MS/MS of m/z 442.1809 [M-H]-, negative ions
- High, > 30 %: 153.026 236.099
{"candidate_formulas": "C21H23F2N7O2 (+0.1 ppm), C11H29F4N9OS2 (+2.1 ppm), C17H30N7O3PS (+3.0 ppm); 80 CHNOPSFCl formulas within 5 ppm", "formula": "C21H23F2N7O2", "groups": "tertiary amine, urea, benzene ring, piperazine, aryl fluoride", "smiles": "CCOc1ccccc1NC(=O)N1CCN(Cc2nnnn2-c2ccc(F)c(F)c2)CC1", "instrument": "Orbitrap ID-X", "collision_energy": "NCE 30%"}
